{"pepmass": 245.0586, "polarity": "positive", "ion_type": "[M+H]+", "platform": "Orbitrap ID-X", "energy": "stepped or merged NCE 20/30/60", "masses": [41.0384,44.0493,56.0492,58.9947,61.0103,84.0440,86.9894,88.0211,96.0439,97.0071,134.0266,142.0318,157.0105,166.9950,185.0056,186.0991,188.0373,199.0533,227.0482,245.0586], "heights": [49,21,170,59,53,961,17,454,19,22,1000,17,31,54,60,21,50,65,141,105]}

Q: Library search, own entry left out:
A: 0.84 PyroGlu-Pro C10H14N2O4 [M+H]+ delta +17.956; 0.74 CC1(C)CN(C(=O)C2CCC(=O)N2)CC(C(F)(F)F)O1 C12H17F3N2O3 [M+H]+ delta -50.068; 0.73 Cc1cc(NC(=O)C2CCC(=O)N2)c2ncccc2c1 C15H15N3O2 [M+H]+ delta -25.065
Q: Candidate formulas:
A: C7H14F2N2OS2 (-1.0 ppm), C9H12N2O4S (-1.9 ppm), C10H13FN2S2 (+3.7 ppm); 15 CHNOPSFCl formulas within 5 ppm
Q: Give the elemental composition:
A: C9H12N2O4S
Q: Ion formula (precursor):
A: C9H13N2O4S+
Q: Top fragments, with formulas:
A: 227.0482 C9H11N2O3S+; 134.0266 C4H8NO2S+; 88.0211 C3H6NS+; 84.0440 C4H6NO+; 56.0492 C3H6N+
Q: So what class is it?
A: Amino acids, peptides, and analogues
Q: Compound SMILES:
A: O=C1CCC(C(=O)N2CSCC2C(=O)O)N1
Q: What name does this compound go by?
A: Pidotimod
